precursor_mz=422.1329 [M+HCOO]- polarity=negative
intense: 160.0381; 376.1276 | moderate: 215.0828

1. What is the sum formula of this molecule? C19H18F3N3O2
2. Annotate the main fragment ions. 376.1276 C19H17F3N3O2-; 215.0828 C12H11N2O2-; 160.0381 C7H5F3N-
3. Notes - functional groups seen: lactam, urea, benzene ring, trifluoromethyl
4. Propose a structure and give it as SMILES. O=C(NCC1CC(=O)N(c2ccccc2)C1)Nc1ccccc1C(F)(F)F
5. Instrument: Orbitrap ID-X
6. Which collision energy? NCE 20
